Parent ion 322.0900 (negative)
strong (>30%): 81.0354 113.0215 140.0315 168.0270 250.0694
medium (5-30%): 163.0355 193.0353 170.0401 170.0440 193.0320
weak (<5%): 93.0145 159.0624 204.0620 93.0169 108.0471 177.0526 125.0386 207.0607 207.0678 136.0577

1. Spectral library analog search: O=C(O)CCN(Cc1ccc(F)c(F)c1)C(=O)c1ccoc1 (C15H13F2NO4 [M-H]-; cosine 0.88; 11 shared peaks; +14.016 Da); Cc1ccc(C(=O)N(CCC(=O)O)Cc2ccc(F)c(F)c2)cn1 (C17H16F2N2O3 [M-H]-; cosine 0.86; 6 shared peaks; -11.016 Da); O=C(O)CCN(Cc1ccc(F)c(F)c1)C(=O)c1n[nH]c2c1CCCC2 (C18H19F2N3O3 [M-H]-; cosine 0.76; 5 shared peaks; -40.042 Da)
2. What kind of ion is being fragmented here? [M-H]-
3. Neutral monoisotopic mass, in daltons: 323.0969
4. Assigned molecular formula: C16H15F2NO4
5. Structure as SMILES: c1(F)ccc(CN(CCC(=O)O)C(=O)c2coc(C)c2)cc1F
6. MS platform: Bruker timsTOF Pro 2
7. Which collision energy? 40 eV
8. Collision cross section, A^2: 177.4
